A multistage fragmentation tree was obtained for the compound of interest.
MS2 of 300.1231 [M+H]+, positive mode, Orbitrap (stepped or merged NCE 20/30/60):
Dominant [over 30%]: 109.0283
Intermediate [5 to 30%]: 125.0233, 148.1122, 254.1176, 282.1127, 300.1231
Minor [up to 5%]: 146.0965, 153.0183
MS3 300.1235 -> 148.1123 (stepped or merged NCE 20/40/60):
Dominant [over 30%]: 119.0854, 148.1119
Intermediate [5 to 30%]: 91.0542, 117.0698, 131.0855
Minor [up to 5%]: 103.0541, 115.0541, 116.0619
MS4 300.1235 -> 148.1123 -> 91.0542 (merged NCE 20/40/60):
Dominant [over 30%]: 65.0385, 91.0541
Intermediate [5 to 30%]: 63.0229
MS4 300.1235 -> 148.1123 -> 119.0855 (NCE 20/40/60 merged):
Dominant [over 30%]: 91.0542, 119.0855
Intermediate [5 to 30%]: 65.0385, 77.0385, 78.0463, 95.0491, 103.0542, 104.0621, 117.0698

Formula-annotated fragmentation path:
C17H18NO4+ -(C7H4O4)-> C10H14N+ -(C3H7N)-> C7H7+
C17H18NO4+ -(C7H4O4)-> C10H14N+ -(CH3N)-> C9H11+
Empirical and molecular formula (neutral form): C17H17NO4
Report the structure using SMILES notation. N1(C(=O)c2ccoc2CC(=O)O)CCc2ccccc2CC1
